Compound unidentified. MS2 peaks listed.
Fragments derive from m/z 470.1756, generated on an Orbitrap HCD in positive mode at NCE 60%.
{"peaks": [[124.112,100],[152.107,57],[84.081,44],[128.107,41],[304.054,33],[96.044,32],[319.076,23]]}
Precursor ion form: [M+H]+. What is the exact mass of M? 469.1681. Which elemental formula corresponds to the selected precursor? C24H26ClFN5O2+. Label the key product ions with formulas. 319.076 C15H13ClFN4O+; 152.107 C9H14NO+; 124.112 C8H14N+; 96.044 C5H6NO+; 84.081 C5H10N+. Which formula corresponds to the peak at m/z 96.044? C5H6NO+. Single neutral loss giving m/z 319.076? C9H13NO. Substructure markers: 84.081 = tetrahydropyridinium (piperidine type). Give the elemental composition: C24H25ClFN5O2. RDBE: 14. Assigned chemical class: Benzodiazines. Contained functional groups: amide; methoxy; tertiary amine; aniline nitrogen; benzene ring; piperidine; pyrimidine. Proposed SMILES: COc1cc2ncnc(Nc3ccc(F)c(Cl)c3)c2cc1NC(=O)C=CCN1CCCCC1. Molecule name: Dacomitinib.
